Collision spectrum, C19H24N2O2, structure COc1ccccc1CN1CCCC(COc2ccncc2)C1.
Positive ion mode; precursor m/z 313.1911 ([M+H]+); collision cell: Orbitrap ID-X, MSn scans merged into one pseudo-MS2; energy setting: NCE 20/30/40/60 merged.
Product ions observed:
tall (over 30%): m/z 65.038 [C5H5+], 91.054 [C7H7+], 121.065 [C8H9O+], 313.191 [C19H25N2O2+]
medium (5 to 30%): m/z 93.070 [C7H9+], 98.096 [C6H12N+], 109.065 [C7H9O+], 119.060 [C7H7N2+], 216.102 [C13H14NO2+], 218.154 [C14H20NO+]
short (up to 5%): m/z 41.039 [C3H5+], 51.023 [C4H3+], 63.023 [C5H3+], 95.049 [C6H7O+], 107.049 [C7H7O+]
